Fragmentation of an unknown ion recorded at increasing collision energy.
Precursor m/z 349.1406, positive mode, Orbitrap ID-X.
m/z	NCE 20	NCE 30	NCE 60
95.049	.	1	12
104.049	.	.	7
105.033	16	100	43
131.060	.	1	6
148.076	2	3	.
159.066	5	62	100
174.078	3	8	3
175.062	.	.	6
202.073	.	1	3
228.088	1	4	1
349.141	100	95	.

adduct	[M+H]+
formula	C18H16N6O2
smiles	CC(NC(=O)c1ccccc1)c1nc(-c2ccc3c(c2)nnn3C)no1
